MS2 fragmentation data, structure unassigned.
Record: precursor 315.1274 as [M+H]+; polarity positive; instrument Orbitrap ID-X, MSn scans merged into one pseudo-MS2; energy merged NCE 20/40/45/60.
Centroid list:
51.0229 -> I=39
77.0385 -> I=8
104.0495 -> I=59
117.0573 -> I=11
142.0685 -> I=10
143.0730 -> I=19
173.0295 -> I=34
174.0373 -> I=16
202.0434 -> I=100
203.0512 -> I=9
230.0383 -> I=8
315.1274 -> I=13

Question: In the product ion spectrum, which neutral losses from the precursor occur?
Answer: C5H11N (piperidine) to 230.0383
Question: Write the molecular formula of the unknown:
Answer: C16H18N4OS
Question: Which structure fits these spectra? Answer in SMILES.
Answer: c1(-c2ccncc2)ccc(SCC(=O)N2CCCCC2)nn1
